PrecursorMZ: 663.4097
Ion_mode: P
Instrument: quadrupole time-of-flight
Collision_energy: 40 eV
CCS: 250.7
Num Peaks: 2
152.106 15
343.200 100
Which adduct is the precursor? [2M+Na]+. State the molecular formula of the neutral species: C18H28N2O3. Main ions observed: 343.200 C18H28N2NaO3+; 152.106 C7H15NNaO+. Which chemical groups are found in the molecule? alcohol; urea; benzene ring; pyrrolidine. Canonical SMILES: CCOc1ccccc1CCNC(=O)N1CCCC1C(C)(C)O.
